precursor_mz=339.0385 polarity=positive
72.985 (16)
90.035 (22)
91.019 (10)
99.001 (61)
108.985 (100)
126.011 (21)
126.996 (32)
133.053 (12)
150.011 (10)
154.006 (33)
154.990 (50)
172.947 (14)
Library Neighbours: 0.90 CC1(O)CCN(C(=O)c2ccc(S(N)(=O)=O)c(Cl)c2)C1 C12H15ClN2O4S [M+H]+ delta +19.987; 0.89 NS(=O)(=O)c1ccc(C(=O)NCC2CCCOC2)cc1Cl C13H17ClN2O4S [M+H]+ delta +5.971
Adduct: [M+H]+
Formula: C12H13ClF2N2O3S
Fragments: 150.011 C8H5ClN+
Smiles: NS(=O)(=O)c1ccc(C(=O)N2CC(CC(F)F)C2)cc1Cl
Instrument: Bruker timsTOF Pro 2
Collision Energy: 60 eV
Ccs: 177.0
